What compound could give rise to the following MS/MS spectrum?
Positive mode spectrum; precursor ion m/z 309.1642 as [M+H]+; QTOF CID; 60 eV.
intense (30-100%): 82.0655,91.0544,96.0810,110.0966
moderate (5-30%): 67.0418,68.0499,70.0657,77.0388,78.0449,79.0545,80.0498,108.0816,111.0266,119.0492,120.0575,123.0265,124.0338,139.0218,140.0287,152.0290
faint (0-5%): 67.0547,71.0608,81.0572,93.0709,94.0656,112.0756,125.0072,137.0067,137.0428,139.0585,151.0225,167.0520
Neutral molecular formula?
C16H24N2O2S
Structure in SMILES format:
CSc1ccc(OCCN2CCC(NC(C)=O)CC2)cc1
What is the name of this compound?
N-(1-{2-[4-(methylsulfanyl)phenoxy]ethyl}piperidin-4-yl)acetamide
